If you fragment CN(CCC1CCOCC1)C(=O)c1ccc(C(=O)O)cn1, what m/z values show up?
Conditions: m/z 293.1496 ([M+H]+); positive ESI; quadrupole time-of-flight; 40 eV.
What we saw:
122.0243 / 1.00, 163.0512 / 0.30, 150.0195 / 0.19, 140.0348 / 0.15, 193.0622 / 0.05, 95.0862 / 0.05, 78.0348 / 0.05, 113.0970 / 0.04
